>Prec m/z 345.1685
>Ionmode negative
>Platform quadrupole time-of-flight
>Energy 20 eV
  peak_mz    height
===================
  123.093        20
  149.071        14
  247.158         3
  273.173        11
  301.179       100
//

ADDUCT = [M-H]-
FORMULA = C16H22N6O3
FRAGMENTS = 301.179 C15H21N6O-, 149.071 C8H9N2O-, 123.093 C7H11N2-
GROUPS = carboxylic acid; amide; piperidine; pyrazole
SMILES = Cc1nn(C)cc1CCC(=O)N1CCCC(n2cc(C(=O)O)nn2)C1
